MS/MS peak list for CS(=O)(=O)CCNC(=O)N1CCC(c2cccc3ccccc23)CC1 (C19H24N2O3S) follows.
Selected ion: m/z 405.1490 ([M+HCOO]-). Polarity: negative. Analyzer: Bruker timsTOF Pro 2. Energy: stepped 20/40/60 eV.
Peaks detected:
77.9784 (4, CH2O2S-), 78.9859 (11, CH3O2S-), 93.0016 (46, C2H5O2S-), 359.1442 (100, C19H23N2O3S-)
